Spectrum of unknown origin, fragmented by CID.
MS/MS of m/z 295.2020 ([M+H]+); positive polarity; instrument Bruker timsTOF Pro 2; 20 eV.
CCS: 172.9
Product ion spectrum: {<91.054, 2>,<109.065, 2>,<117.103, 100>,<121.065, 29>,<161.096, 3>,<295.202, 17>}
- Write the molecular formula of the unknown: C16H26N2O3
- Exam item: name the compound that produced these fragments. 2-({1-hydroxy-2-[(2-methoxyphenyl)methyl]propan-2-yl}amino)-N-(propan-2-yl)acetamide
- SMILES: COc1ccccc1CC(C)(CO)NCC(=O)NC(C)C
